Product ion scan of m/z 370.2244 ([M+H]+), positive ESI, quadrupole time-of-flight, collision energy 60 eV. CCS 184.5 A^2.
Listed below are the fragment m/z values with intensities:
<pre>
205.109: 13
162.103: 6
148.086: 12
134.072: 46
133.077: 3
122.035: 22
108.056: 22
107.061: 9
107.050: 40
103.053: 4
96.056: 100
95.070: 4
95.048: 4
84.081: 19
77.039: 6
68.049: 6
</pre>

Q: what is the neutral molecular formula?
C20H27N5O2
Connectivity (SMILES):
CC(CCc1ccc(O)cc1)NC(=O)N1CCC(Nc2cccnn2)CC1
